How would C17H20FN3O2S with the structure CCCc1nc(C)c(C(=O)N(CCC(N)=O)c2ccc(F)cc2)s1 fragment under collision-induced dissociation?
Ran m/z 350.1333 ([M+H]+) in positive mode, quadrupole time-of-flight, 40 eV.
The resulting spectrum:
**30-100%** 140.0534 168.0486
**5-30%** 124.0562
**0-5%** 70.9964
CCS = 179.6
